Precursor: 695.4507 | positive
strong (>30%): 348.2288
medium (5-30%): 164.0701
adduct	[2M+H]+
formula	C19H29N3O3
fragments	348.2288 C19H30N3O3+, 164.0701 C9H10NO2+
smiles	N(Cc1ccc(OCC(N)=O)cc1)C1CCN(C(=O)C(C)C)CC1C
instrument	Bruker timsTOF Pro 2
collision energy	20 eV
ccs	256.8
